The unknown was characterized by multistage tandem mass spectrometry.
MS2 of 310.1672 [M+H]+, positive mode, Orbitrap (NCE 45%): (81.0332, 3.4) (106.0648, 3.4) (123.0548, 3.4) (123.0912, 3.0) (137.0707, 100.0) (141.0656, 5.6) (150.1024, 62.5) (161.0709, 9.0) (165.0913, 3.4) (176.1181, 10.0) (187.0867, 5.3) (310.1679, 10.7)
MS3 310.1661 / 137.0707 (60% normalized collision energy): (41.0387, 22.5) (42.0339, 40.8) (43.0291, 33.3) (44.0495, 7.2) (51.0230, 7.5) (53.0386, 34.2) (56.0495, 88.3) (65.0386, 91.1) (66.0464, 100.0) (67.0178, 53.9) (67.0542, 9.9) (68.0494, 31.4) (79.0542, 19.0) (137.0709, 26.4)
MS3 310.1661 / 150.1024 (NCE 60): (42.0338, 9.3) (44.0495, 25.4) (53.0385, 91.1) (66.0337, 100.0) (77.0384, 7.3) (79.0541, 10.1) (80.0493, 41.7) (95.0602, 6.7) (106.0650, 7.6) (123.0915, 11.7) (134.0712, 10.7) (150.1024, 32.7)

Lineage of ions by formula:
C17H20N5O+, minus C10H11N3 gives C7H9N2O+
C17H20N5O+, minus C9H8N2O gives C8H12N3+
FORMULA: C17H19N5O
SMILES: c1nc2ccccc2n1C1CN(C(=O)c2c(C)nn(C)c2C)C1
